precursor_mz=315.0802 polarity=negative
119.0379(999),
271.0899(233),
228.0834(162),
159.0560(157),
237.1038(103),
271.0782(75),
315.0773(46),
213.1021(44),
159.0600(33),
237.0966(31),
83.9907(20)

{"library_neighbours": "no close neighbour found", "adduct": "[M-H]-", "candidate_formulas": "C16H16N2O3S (-2.2 ppm), C10H22Cl2N4OS (-5.3 ppm), C11H11F3N6O2 (-6.6 ppm), C13H17ClF4O2 (+6.8 ppm), C12H22Cl2O5 (+9.6 ppm); 64 CHNOPSFCl formulas within 10 ppm", "formula": "C16H16N2O3S", "fragments": "271.0899 C15H15N2OS-, 119.0379 C7H5NO-", "neutral_losses": "CO2 (carbon dioxide) to 271.0899", "smiles": "O=C(O)c1cccc(C(=O)NC2(c3nccs3)CCCC2)c1", "instrument": "Bruker timsTOF Pro 2", "collision_energy": "40 eV", "ccs": "182.2"}
